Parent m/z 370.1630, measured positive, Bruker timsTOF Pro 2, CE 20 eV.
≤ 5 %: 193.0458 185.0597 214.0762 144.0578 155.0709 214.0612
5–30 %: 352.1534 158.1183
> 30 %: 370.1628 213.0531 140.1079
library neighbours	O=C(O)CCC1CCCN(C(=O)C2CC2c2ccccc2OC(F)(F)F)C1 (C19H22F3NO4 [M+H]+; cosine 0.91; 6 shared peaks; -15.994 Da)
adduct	[M+H]+
formula	C19H22F3NO3
fragments	352.1534 C19H21F3NO2+; 213.0531 C11H8F3O+; 193.0458 C11H7F2O+; 158.1183 C8H16NO2+; 140.1079 C8H14NO+
neutral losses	H2O (water) to 352.1534
smiles	O=C(O)CCC1CCCN(C(=O)C2CC2c2ccc(C(F)(F)F)cc2)C1
name	3-(1-{2-[4-(trifluoromethyl)phenyl]cyclopropanecarbonyl}piperidin-3-yl)propanoic acid
